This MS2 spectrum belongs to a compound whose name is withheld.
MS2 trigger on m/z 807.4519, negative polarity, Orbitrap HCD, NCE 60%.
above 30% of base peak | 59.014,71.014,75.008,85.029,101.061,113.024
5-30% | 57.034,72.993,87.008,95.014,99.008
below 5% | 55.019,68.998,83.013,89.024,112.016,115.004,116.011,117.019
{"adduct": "[M-H]-", "formula": "C43H68O14", "smiles": "CCC(C)C(=O)OC1C(O)C2(COC(C)=O)C(O)CC3(C)C(=CCC4C5(C)CCC(OC6OC(C(=O)O)C(O)C(O)C6O)C(C)(CO)C5CCC43C)C2CC1(C)C", "name": "Gymnemic acid II", "main_genus": "Gymnema"}
